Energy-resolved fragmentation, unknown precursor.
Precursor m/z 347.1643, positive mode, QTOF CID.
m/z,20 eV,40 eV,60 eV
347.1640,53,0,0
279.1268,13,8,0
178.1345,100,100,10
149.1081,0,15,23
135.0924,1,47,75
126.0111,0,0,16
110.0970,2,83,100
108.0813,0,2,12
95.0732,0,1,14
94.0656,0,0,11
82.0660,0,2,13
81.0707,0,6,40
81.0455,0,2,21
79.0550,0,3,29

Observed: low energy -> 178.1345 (C10H16N3+) base peak; high energy -> 110.0970 (C7H12N+) base peak.
1. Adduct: [M+H]+
2. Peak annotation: 279.1268 C15H20ClN2O+, 178.1345 C10H16N3+, 149.1081 C9H13N2+, 135.0924 C8H11N2+, 126.0111 C6H5ClN+, 110.0970 C7H12N+, 108.0813 C7H10N+, 95.0732 C6H9N+
3. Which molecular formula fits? C18H23ClN4O
4. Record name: N-(2-chlorophenyl)-3-{4-[(1H-pyrazol-1-yl)methyl]piperidin-1-yl}propanamide
5. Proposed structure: O=C(CCN1CCC(Cn2cccn2)CC1)Nc1ccccc1Cl
